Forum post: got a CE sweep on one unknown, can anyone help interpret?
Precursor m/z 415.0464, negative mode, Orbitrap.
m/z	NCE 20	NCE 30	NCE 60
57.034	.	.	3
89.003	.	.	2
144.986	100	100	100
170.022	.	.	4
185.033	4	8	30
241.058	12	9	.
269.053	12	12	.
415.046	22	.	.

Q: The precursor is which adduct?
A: [M-H]-
Q: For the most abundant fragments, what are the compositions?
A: 185.033 C8H4F3N2-; 144.986 C6H3ClFO-
Q: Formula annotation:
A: C18H13ClF4N2O3
Q: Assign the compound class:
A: Benzene and substituted derivatives / Trifluoromethylbenzenes
Q: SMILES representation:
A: CC(O)(COc1ccc(Cl)c(F)c1)C(=O)Nc1ccc(C#N)c(C(F)(F)F)c1
Q: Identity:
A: S-23
